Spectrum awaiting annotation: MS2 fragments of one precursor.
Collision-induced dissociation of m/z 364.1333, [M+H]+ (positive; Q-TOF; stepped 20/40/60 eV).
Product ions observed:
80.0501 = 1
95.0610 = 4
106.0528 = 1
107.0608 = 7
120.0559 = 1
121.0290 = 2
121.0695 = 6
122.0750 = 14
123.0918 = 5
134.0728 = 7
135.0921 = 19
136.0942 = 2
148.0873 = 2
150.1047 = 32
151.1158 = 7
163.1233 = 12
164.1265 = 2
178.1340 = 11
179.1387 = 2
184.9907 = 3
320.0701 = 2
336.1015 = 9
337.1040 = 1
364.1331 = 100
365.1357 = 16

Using [M+H]+, the arithmetic 364.1333 - 1.0073 gives 363.1260 Da for M.
94 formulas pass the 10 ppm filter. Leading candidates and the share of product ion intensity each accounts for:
C10H21N9O2S2 +0.2 ppm, 90%
C12H16F3N7O3 -1.8 ppm, 89%
C17H21N3O4S +2.1 ppm, 89%
C15H23F2N3OS2 +2.7 ppm, 89%
C13H20F2N5O3P -3.2 ppm, 89%
Candidates C17H21N3O4S and C10H21N9O2S2 explain the spectrum equally; C17H21N3O4S is correct (+2.1 ppm, RDBE 9).
Fragment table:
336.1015 C15H18N3O4S+, loss of ethylene (C2H4)
178.1340 C10H16N3+, loss of C7H6O4S
163.1233 C10H15N2+, loss of C7H7NO4S
135.0921 C8H11N2+, loss of C9H11NO4S
107.0608 C6H7N2+, loss of C11H15NO4S
Fragment-to-structure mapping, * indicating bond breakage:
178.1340 *NCc1ccc(N(CC)CC)nc1
163.1233 *Cc1ccc(N(CC)CC)nc1
107.0608 *NCc1ccc(*)nc1
Structure: CCN(CC)c1ccc(CNS(=O)(=O)c2cccc3c2OCO3)cn1 (C17H21N3O4S).
